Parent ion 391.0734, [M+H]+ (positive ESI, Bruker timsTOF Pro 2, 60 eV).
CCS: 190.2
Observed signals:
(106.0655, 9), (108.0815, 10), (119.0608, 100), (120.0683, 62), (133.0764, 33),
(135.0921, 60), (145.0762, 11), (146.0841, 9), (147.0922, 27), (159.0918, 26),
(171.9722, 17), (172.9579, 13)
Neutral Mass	390.0650
Precursor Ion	C18H17Cl2N4O2+
Fragments	159.0918 C10H11N2+; 147.0922 C9H11N2+; 145.0762 C9H9N2+; 135.0921 C8H11N2+; 133.0764 C8H9N2+; 120.0683 C7H8N2+; 119.0608 C7H7N2+; 108.0815 C7H10N+
Formula	C18H16Cl2N4O2
Rdbe	12
Groups	amide, aniline nitrogen, benzene ring, aryl chloride
Smiles	CC(=O)N(C)c1ccccc1NCc1nnc(-c2ccc(Cl)cc2Cl)o1
